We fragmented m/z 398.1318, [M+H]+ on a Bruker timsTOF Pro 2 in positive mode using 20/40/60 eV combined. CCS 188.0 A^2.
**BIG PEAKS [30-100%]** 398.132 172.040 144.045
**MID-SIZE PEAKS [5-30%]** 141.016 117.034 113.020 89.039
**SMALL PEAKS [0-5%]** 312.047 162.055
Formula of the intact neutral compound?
C21H17F2N3O3
Structure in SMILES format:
c1(F)ccc(C(=O)N2CCN(C(=O)c3cc4ccccc4c(=O)[nH]3)CC2)cc1F
Give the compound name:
3-[4-(3,4-difluorobenzoyl)piperazine-1-carbonyl]-1,2-dihydroisoquinolin-1-one
